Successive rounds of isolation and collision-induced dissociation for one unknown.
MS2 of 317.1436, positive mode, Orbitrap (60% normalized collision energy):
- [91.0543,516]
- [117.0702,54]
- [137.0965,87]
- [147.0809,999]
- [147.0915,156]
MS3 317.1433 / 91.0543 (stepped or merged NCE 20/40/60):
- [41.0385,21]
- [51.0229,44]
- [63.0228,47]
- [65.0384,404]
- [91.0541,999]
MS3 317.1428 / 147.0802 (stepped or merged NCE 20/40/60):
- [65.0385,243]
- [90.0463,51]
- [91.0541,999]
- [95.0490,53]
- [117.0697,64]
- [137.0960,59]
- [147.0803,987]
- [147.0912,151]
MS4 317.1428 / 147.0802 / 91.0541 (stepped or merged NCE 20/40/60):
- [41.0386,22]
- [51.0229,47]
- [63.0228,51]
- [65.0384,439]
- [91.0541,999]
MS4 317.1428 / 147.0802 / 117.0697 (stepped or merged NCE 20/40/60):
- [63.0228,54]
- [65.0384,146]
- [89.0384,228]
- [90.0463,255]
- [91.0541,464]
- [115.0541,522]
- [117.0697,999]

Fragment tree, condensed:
C16H21N4OS+, minus C9H14N4OS gives C7H7+
C16H21N4OS+, minus C6H10N4S gives C10H11O+, minus C3H4O gives C7H7+
C16H21N4OS+, minus C6H10N4S gives C10H11O+, minus CH2O gives C9H9+
1. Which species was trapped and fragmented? [M+H]+
2. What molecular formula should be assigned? C16H20N4OS
3. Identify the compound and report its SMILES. CCCc1ccc(C(=O)N2CCN(c3cnsn3)CC2)cc1
